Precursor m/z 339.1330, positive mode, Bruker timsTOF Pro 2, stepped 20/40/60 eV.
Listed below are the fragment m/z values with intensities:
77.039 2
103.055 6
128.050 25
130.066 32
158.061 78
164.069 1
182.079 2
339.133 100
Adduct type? [M+H]+. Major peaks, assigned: 158.061 C10H8NO+, 103.055 C5H8FO+. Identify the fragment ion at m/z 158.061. C10H8NO+. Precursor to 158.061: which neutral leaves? C7H10F3NO. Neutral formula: C17H17F3N2O2. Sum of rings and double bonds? 9. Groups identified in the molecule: amide, alcohol, benzene ring, pyridine, trifluoromethyl. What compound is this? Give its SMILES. O=C(c1cnc2ccccc2c1)N1CCCC(O)(C(F)(F)F)CC1.
